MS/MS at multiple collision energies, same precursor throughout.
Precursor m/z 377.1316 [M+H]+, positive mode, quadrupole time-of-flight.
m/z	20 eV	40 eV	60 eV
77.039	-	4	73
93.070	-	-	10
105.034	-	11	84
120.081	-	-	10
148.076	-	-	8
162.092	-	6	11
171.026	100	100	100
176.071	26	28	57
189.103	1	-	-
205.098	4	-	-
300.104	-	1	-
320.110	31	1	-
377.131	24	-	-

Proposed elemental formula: C19H18F2N2O4. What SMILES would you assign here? CN(Cc1ccc2c(c1)OC(F)(F)O2)C(=O)c1cc2c([nH]c1=O)CCCC2. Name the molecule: N-[(2,2-difluoro-1,3-dioxaindan-5-yl)methyl]-N-methyl-2-oxo-1,2,5,6,7,8-hexahydroquinoline-3-carboxamide.
